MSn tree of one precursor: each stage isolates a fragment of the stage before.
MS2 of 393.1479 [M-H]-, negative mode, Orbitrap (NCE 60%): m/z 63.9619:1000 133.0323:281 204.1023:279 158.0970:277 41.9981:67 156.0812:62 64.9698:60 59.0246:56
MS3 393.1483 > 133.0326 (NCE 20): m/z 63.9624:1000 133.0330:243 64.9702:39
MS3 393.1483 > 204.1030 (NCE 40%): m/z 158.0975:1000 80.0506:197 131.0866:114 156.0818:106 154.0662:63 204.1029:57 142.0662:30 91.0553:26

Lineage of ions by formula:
C19H25N2O5S- -(C14H16N2O3)-> C5H9O2S-
C19H25N2O5S- -(C7H11NO3S)-> C12H14NO2-
What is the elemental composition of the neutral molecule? C19H26N2O5S
In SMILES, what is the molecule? O=C(O)c1ccccc1C1CCN(C(=O)NCC2CCCCS2(=O)=O)CC1
